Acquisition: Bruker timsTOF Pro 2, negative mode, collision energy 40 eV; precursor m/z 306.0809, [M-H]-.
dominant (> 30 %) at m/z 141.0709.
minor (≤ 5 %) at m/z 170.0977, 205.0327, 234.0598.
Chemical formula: C15H17NO4S. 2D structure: Cc1ccc2ccccc2c1S(=O)(=O)N(C)C(C)C(=O)O.
